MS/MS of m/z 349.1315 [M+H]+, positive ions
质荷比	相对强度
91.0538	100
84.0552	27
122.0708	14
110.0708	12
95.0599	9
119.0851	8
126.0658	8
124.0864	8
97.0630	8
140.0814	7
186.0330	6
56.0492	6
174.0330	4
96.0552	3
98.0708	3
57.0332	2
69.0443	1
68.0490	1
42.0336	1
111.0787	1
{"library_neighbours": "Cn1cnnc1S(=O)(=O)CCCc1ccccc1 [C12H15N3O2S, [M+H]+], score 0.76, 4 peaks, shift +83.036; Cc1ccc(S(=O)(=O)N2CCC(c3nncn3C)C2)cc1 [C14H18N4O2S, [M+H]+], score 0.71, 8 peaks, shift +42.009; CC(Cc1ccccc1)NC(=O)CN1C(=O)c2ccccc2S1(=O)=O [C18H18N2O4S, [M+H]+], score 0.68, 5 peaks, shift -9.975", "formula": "C16H20N4O3S", "precursor_ion": "C16H21N4O3S+", "fragments": "119.0851 C9H11+; 91.0538 C7H7+; 84.0552 C3H6N3+", "diagnostic_ions": "91.0538 = benzyl/tropylium", "groups": "amide; sulfone; benzene ring", "smiles": "C(C)C(C(=O)N1CC(S(=O)(=O)c2nncn2C)C1)c1ccccc1", "instrument": "Orbitrap ID-X", "collision_energy": "NCE 60"}
